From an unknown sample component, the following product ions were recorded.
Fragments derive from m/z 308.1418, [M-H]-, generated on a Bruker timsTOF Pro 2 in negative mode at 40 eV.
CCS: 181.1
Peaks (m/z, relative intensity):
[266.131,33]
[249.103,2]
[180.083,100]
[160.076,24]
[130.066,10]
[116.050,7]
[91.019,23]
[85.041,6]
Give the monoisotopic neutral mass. 309.1489. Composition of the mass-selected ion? C15H19FN3O3-. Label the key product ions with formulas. 266.131 C13H17FN3O2-, 180.083 C10H11FNO-, 160.076 C10H10NO-. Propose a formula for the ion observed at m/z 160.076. C10H10NO-. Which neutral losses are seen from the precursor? C2H2O (ketene) to 266.131. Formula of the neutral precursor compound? C15H20FN3O3. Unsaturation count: 7. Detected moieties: amide; aniline nitrogen; benzene ring; morpholine; aryl fluoride. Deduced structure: CC(=O)NCCNC(=O)c1ccc(N2CCOCC2)c(F)c1. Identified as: N-(2-{[3-fluoro-4-(morpholin-4-yl)phenyl]formamido}ethyl)acetamide.
